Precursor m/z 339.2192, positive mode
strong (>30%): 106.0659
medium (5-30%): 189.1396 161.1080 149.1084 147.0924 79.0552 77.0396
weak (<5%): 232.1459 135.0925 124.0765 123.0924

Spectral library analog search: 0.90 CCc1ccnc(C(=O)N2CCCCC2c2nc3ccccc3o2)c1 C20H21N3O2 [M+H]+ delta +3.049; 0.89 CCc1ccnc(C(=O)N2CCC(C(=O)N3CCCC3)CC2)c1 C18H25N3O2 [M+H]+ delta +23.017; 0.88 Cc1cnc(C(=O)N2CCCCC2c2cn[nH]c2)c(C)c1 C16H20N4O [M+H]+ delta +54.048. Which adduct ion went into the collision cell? [M+H]+. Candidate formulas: C18H31N2O2P (-1.2 ppm), C20H26N4O (+3.7 ppm), C16H32ClFN2O2 (-5.1 ppm), C20H34S2 (+5.1 ppm), C17H32F2O2S (+8.3 ppm); 23 CHNOPSFCl formulas within 10 ppm. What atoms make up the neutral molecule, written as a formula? C20H26N4O. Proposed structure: Cc1cnc(C(=O)N2CCC(c3ncc4n3CCCC4)CC2)cc1C. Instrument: Bruker timsTOF Pro 2. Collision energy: 60 eV. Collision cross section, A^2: 183.3.
